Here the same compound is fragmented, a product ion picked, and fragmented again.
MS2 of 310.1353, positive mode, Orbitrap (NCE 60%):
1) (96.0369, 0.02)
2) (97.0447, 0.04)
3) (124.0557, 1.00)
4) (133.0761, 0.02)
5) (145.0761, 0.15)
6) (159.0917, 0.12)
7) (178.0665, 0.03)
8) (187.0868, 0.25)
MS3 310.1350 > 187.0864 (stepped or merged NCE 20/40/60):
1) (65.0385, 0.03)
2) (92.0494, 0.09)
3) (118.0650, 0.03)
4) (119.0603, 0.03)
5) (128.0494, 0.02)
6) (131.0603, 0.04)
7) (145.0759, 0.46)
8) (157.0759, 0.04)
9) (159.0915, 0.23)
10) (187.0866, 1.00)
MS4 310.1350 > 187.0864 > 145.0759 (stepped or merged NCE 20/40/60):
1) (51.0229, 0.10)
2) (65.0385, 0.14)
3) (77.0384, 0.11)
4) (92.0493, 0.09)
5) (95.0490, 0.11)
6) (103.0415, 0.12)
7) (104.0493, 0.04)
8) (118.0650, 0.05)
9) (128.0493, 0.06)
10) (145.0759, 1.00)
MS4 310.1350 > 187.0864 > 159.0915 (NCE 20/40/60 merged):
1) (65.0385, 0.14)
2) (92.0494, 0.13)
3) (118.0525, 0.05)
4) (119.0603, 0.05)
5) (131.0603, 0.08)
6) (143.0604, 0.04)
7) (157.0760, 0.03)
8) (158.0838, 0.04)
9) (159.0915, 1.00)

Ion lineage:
C18H17FN3O+ -(C7H6FN)-> C11H11N2O+ -(C2H2O)-> C9H9N2+
C18H17FN3O+ -(C7H6FN)-> C11H11N2O+ -(CO)-> C10H11N2+
1. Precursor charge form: [M+H]+
2. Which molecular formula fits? C18H16FN3O
3. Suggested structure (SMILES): Cn1c(C2CC(=O)N(c3ccc(F)cc3)C2)nc2ccccc21
